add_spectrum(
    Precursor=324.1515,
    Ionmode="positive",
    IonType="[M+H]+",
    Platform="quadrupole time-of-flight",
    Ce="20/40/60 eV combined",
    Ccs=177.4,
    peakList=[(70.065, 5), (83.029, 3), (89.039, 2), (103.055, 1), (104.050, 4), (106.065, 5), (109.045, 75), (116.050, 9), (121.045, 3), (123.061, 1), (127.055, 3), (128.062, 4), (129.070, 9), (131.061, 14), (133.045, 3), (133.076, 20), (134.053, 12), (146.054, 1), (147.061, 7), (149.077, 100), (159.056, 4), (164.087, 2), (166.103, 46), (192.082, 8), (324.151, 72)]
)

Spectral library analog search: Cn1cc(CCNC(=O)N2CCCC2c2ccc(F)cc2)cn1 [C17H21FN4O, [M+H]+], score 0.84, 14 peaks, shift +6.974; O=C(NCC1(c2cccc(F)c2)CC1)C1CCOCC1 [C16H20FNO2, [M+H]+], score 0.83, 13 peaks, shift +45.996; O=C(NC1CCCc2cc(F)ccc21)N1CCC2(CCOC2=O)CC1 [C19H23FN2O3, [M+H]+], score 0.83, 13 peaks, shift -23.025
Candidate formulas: C7H21F3N7O2P (-1.3 ppm), C19H18FN3O (+2.6 ppm), C15H24ClF2NO2 (-6.6 ppm), C14H27ClNO3P (+7.8 ppm), C10H22ClN7O3 (-9.4 ppm); 37 CHNOPSFCl formulas within 10 ppm
Determine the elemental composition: C19H18FN3O
Assign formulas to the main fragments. 166.103 C10H13FN+; 149.077 C10H10F+; 134.053 C9H7F+; 133.076 C8H9N2+; 131.061 C8H7N2+; 129.070 C10H9+; 116.050 C8H6N+; 109.045 C7H6F+
Which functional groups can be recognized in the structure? urea, benzene ring, indole, pyrrolidine, aryl fluoride
Structure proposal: O=C(Nc1ccc2[nH]ccc2c1)N1CCCC1c1ccc(F)cc1
